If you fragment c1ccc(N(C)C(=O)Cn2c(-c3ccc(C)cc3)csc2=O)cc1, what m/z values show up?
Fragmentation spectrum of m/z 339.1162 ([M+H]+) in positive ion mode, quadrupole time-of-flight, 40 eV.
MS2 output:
# m/e	relative abundance	assignment
77.038	3	C6H5+
79.054	5	C6H7+
91.055	28	C7H7+
93.070	2	C7H9+
118.066	4	C8H8N+
120.081	100	C8H10N+
148.076	31	C9H10NO+
149.043	3
176.053	8	C10H10NS+
192.048	5	C10H10NOS+
CCS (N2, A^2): 182.8
